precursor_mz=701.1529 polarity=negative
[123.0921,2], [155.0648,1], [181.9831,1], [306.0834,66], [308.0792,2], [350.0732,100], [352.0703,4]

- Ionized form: [2M-H]-
- Composition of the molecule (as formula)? C16H18ClN3O2S
- Which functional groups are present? carboxylic acid, benzene ring, piperidine, aryl chloride
- Elucidated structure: CC1CC(C(=O)O)CN(c2nnc(Cc3ccc(Cl)cc3)s2)C1
- Instrument: Bruker timsTOF Pro 2
- Collision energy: stepped 20/40/60 eV
- CCS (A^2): 254.2
